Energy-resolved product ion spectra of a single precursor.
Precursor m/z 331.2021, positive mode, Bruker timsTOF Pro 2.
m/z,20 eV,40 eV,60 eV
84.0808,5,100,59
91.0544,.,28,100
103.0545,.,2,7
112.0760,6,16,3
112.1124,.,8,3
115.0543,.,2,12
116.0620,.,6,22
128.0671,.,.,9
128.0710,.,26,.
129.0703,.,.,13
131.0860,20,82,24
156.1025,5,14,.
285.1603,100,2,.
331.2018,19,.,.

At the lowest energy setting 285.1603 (C17H21N2O2+) is the base peak; at the highest, 91.0544 (C7H7+) is.
Ionized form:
[M+H]+
Give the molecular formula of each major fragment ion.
285.1603 C17H21N2O2+, 156.1025 C8H14NO2+, 131.0860 C10H11+, 129.0703 C10H9+, 128.0710 C6H10NO2+, 116.0620 C9H8+, 115.0543 C9H7+, 112.0760 C6H10NO+
What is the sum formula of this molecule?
C19H26N2O3
Suggested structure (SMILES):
CCOC(=O)N1CCCC(C(=O)NC2CCC2c2ccccc2)C1
